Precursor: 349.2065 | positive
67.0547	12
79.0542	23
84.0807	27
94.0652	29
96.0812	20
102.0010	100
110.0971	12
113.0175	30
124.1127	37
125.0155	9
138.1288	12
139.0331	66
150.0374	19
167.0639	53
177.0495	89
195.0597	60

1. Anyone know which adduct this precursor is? [M+H]+
2. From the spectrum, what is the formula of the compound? C18H28N4OS
3. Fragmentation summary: 195.0597 C9H11N2OS+, 177.0495 C9H9N2S+, 167.0639 C8H11N2S+, 139.0331 C6H7N2S+, 124.1127 C8H14N+, 113.0175 C4H5N2S+, 94.0652 C6H8N+, 84.0807 C5H10N+
4. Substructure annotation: amide, tertiary amine, piperidine, pyrrolidine, thiazole
5. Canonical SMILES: CN1CCCC1C1CCCN1C(=O)C1CCCN(c2nccs2)C1
6. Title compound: 1-methyl-1'-[1-(1,3-thiazol-2-yl)piperidine-3-carbonyl]-2,2'-bipyrrolidine
7. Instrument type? Bruker timsTOF Pro 2
8. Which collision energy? 60 eV
9. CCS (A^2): 178.9
